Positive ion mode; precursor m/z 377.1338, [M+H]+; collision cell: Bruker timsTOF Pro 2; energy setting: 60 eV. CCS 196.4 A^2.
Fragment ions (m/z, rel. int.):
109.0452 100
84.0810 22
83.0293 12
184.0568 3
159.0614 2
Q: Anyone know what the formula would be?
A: C19H21FN2O3S
Q: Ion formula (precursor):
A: C19H22FN2O3S+
Q: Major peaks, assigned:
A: 109.0452 C7H6F+; 84.0810 C5H10N+
Q: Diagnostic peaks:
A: 109.0452 = fluorobenzyl, 84.0810 = tetrahydropyridinium (piperidine type)
Q: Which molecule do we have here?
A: N-[(4-fluorophenyl)methyl]-3-(piperidine-1-sulfonyl)benzamide
Q: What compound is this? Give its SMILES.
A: O=C(NCc1ccc(F)cc1)c1cccc(S(=O)(=O)N2CCCCC2)c1
